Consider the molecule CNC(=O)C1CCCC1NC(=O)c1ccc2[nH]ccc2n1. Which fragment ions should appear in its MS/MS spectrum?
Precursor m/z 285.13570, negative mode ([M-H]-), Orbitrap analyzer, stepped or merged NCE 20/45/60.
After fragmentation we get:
41.99810 4
117.04538 82
160.05119 7
167.08221 3
174.06685 2
285.13498 100
